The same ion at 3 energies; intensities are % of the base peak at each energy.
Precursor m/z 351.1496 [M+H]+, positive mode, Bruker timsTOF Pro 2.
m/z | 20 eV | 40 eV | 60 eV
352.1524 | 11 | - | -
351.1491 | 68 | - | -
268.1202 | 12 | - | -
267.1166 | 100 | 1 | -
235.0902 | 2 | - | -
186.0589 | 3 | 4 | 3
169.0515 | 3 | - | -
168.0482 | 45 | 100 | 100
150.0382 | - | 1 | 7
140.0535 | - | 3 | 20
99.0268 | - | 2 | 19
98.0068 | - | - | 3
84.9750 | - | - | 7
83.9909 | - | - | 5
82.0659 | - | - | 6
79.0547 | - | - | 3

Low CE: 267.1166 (C13H19N2O2S+) most intense. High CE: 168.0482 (C8H10NOS+) most intense.
1. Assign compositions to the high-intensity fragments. 267.1166 C13H19N2O2S+; 168.0482 C8H10NOS+; 140.0535 C7H10NS+
2. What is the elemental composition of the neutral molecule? C16H22N4O3S
3. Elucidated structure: c1(C(=O)N2CC(OC)CC2c2nc(C)no2)csc(CC(C)C)n1
